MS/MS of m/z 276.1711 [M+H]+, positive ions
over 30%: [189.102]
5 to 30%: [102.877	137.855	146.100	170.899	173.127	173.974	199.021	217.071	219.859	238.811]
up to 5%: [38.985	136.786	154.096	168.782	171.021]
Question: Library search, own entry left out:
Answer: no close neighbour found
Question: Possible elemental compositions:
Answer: C15H21N3O2 (+1.6 ppm), C10H22ClN7 (+4.7 ppm), C10H21F4N3O (+6.4 ppm); 8 CHNOPSFCl formulas within 10 ppm
Question: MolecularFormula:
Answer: C15H21N3O2
Question: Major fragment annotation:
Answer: 189.102 C11H13N2O+, 173.127 C8H17N2O2+
Question: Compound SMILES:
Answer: O=C(NCC1Cc2ccccc2CN1)N1CC(CO)C1
Question: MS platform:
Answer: Bruker timsTOF Pro 2
Question: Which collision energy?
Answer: 20 eV
Question: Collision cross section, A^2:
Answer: 237.1
